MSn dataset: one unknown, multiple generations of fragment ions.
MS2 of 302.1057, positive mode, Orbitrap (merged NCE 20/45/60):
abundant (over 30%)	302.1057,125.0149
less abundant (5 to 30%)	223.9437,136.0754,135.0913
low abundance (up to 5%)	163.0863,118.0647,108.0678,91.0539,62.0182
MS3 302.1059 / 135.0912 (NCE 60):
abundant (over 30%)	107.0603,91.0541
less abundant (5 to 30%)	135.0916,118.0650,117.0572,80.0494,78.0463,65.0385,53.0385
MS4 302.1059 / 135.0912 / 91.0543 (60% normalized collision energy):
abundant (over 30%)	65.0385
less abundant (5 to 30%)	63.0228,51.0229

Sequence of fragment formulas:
C16H17ClN3O+, minus C8H6ClNO gives C8H11N2+, minus CH4N2 gives C7H7+
Which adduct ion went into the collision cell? [M+H]+. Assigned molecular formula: C16H16ClN3O. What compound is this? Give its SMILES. O=C(NCc1ccccc1Cl)c1cc2c(nn1)CCCC2.
